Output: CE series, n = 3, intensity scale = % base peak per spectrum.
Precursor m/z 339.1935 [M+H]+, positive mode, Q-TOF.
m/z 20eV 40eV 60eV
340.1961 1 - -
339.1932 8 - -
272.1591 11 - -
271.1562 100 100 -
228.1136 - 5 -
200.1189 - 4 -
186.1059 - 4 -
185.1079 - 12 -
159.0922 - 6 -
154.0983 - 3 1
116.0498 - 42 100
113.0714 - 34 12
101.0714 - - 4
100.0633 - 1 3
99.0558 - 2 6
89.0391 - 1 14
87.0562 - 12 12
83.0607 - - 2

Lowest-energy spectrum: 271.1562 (C15H19N4O+) on top. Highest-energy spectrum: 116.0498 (C8H6N+) on top.
Q: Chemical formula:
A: C18H22N6O
Q: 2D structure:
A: N#Cc1ccc(CN2CCN(C(=O)NCCn3ccnc3)CC2)cc1
Q: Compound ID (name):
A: 4-[(4-cyanophenyl)methyl]-N-[2-(1H-imidazol-1-yl)ethyl]piperazine-1-carboxamide
